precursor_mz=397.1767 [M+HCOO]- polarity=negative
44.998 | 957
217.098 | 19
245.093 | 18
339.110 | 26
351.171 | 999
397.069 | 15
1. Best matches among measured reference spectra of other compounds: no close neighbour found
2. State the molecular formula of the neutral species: C21H24N2O3
3. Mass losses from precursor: CH2O2 (formic acid from the adduct) to 351.171
4. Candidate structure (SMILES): CC(=O)N1CCc2cc(C(=O)NCC(O)c3cc(C)cc(C)c3)ccc21
5. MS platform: Orbitrap ID-X
6. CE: NCE 20%
